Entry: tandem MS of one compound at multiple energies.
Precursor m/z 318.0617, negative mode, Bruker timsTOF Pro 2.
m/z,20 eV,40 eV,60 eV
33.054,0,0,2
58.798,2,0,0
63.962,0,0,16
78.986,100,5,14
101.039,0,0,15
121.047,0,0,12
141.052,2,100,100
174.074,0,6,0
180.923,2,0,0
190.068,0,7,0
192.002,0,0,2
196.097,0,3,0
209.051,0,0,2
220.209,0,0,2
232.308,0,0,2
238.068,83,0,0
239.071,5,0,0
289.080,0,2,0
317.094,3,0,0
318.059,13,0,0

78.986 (CH3O2S-) dominates at low energy and 141.052 (C8H7F2-) at high energy.
Adduct: [M-H]-
Fragments: 238.068 C12H10F2NO2-; 141.052 C8H7F2-; 101.039 C8H5-; 78.986 CH3O2S-; 63.962 O2S-
Formula: C13H15F2NO4S
Smiles: S1(=O)(=O)CC(O)C(NC(=O)Cc2cc(F)c(C)cc2F)C1
